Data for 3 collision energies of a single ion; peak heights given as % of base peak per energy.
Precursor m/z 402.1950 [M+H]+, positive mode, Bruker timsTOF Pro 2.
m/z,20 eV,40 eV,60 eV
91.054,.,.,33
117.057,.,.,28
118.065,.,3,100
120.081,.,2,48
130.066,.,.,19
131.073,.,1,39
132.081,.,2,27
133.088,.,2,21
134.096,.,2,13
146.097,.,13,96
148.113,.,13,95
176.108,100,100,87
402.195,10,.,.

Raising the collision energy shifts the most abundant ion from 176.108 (C11H14NO+) to 118.065 (C8H8N+).
{"fragments": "176.108 C11H14NO+, 148.113 C10H14N+, 146.097 C10H12N+, 134.096 C9H12N+, 133.088 C9H11N+, 132.081 C9H10N+, 131.073 C9H9N+, 130.066 C9H8N+", "formula": "C22H28ClN3O2", "name": "N-[(2-chlorophenyl)methyl]-3-[methyl({[2-(morpholin-4-yl)phenyl]methyl})amino]propanamide", "smiles": "N1(c2ccccc2CN(C)CCC(=O)NCc2ccccc2Cl)CCOCC1"}
